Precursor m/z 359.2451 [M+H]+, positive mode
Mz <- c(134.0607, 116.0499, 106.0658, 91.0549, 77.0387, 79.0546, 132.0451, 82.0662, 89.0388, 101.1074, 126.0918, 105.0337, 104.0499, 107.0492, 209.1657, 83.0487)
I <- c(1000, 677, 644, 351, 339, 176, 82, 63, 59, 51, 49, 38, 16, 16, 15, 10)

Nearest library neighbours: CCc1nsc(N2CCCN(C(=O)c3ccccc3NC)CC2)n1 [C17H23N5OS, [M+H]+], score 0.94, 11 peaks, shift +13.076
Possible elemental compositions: C12H32ClFN8O (+1.8 ppm), C20H30N4O2 (+2.6 ppm), C15H30F4N4O (+6.3 ppm), C17H34N4O2S (-6.8 ppm), C17H31F5N2 (-8.1 ppm); 22 CHNOPSFCl formulas within 10 ppm
Give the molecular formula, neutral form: C20H30N4O2
Peak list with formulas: 134.0607 C8H8NO+, 132.0451 C8H6NO+, 116.0499 C8H6N+, 106.0658 C7H8N+, 91.0549 C7H7+, 82.0662 C5H8N+, 79.0546 C6H7+, 77.0387 C6H5+
Any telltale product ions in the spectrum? 105.0337 = benzoyl, 77.0387 = phenyl
In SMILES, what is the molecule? CN1CCN(C(=O)CC2CCN(C(=O)c3ccccc3NC)CC2)CC1
Compound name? 2-{1-[2-(methylamino)benzoyl]piperidin-4-yl}-1-(4-methylpiperazin-1-yl)ethan-1-one
Instrument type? Bruker timsTOF Pro 2
Which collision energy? 60 eV
CCS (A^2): 186.0
